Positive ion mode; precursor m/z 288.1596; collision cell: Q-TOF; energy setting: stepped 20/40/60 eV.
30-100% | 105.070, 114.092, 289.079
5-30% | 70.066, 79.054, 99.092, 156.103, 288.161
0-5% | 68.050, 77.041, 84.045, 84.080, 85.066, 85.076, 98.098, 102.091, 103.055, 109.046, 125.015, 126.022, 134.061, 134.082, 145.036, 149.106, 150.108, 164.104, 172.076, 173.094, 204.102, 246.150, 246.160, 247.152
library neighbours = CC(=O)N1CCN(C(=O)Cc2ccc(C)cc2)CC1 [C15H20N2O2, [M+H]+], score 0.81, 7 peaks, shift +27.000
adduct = [M+H-H2O]+
candidate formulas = C17H23NO4 (+0.6 ppm), C10H23N7O2S (-1.7 ppm), C18H19N5 (-3.8 ppm), C10H20FN7O3 (+5.6 ppm), C17H24ClN3 (-9.8 ppm); 18 CHNOPSFCl formulas within 10 ppm
formula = C17H23NO4
precursor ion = C17H22NO3+
groups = carboxylic acid, amide, benzene ring
smiles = Cc1ccccc1CC(=O)N(CCC(=O)O)C1CCOCC1
